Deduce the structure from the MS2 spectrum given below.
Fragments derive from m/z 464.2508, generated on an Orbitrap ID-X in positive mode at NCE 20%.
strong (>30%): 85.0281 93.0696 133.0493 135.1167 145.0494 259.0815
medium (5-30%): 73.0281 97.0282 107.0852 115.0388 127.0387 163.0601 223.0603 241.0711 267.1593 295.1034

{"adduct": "[M+NH4]+", "formula": "C21H34O10", "rdbe": "5", "np_class": "Terpenoids; Monoterpenoids; Pinane monoterpenoids", "groups": "alcohol, glycoside", "smiles": "CC1(C)C2CC=C(COC3OC(COC4OCC(O)C(O)C4O)C(O)C(O)C3O)C1C2", "name": "[(1S,5R)-6,6-Dimethylbicyclo[3.1.1]hept-2-en-2-yl]methyl 6-O-alpha-L-arabinopyranosyl-beta-D-glucopyranoside"}
